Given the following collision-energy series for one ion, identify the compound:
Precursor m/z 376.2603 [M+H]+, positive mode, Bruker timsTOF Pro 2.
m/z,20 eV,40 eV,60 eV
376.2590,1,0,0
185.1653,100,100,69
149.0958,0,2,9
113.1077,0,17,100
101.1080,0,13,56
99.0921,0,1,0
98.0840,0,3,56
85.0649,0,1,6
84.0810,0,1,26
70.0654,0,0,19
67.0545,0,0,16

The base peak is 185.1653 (C10H21N2O+) when the collision energy is low and 113.1077 (C6H13N2+) when it is high.
Q: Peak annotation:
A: 185.1653 C10H21N2O+; 113.1077 C6H13N2+; 101.1080 C5H13N2+; 98.0840 C5H10N2+; 84.0810 C5H10N+; 70.0654 C4H8N+; 67.0545 C5H7+
Q: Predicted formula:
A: C21H33N3O3
Q: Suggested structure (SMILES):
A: Cc1cc(CCNC(=O)N2CCN(C3CCOCC3)CC2C)cc(C)c1O
